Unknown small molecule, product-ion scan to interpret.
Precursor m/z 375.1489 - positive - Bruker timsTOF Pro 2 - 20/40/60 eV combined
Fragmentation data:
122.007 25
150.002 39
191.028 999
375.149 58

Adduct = [M+H]+
Formula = C18H22N4O3S
Smiles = Cn1cc(C(=O)N2CCN(C(=O)C3CCCO3)CC2)c(-c2cccs2)n1
